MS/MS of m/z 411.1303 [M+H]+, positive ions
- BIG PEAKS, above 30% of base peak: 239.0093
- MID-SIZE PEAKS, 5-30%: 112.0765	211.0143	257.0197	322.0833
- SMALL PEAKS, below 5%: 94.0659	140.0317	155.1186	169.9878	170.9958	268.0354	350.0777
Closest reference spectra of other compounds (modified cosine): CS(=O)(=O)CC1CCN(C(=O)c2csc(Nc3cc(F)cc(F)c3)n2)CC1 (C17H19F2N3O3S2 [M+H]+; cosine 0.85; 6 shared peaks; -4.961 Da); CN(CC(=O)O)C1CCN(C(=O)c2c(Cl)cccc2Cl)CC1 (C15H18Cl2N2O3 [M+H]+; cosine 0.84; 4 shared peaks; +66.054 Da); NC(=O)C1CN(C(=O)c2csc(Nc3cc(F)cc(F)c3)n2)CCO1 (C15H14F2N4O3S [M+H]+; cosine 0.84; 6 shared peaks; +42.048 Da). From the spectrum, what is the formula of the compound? C18H20F2N4O3S. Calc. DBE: 10. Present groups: amide; alcohol; aniline nitrogen; benzene ring; piperidine; thiazole; aryl fluoride. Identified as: 1-{2-[(3,5-difluorophenyl)amino]-1,3-thiazole-4-carbonyl}-N-(2-hydroxyethyl)piperidine-4-carboxamide. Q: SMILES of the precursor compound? O=C(NCCO)C1CCN(C(=O)c2csc(Nc3cc(F)cc(F)c3)n2)CC1. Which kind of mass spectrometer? Bruker timsTOF Pro 2. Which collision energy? 40 eV. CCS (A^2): 188.6.
